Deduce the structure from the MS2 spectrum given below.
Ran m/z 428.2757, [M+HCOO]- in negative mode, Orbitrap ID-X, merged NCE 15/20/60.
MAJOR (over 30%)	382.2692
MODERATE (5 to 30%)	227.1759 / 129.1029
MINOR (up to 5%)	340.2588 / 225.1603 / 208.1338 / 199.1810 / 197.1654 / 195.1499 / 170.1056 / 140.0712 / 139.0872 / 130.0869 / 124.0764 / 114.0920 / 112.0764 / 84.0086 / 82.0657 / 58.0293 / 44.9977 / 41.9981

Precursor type [M+HCOO]-; M(neutral) = 428.2757 - 44.9982 = 383.2775 Da.
Even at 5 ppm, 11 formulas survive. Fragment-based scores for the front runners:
C14H38N7O3P +0.3 ppm, 92%
C21H38FN3S +1.2 ppm, 100%
C20H37N3O4 -2.4 ppm, 100%
Candidate C20H37N3O4 preferred (-2.4 ppm, RDBE 4); candidates such as C21H38FN3S achieve the same coverage only with more heteroatom kinds.
Going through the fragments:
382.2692 C20H36N3O4-, loss of formic acid from the adduct (CH2O2)
227.1759 C12H23N2O2-, loss of C9H15NO4
225.1603 C12H21N2O2-, loss of C9H17NO4
129.1029 C6H13N2O-, loss of C15H25NO5
58.0293 C2H4NO-, loss of C19H34N2O5
Pieces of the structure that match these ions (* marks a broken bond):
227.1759 *NC(CC(C)C)C(=O)NC(C=O)CCCC
225.1603 *NC(CC(C)C)C(=O)NC(C=O)CCCC
58.0293 *NC(C)=O
Identified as Calpain inhibitor I (C20H37N3O4); SMILES: CCCCC(C=O)NC(=O)C(CC(C)C)NC(=O)C(CC(C)C)NC(C)=O
Stereochemistry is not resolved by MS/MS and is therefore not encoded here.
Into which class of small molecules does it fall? Carboxylic acids and derivatives / Amino acids, peptides, and analogues
